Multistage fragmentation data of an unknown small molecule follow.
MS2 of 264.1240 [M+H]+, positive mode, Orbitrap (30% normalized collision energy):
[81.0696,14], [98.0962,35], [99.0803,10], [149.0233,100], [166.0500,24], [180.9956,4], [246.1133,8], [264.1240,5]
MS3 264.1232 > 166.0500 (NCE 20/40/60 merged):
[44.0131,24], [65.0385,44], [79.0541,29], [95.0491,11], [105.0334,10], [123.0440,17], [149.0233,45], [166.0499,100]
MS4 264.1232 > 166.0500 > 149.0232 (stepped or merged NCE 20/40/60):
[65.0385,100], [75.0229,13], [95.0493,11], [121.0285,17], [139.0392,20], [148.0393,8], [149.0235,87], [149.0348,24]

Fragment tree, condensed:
C14H18NO4+ -(C6H10O)-> C8H8NO3+ -(H3N)-> C8H5O3+
- Best-fit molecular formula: C14H17NO4
- Translate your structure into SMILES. CC1(C)OCCC1NC(=O)c1ccc(C(=O)O)cc1
- So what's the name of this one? 4-[(2,2-dimethyloxolan-3-yl)carbamoyl]benzoic acid
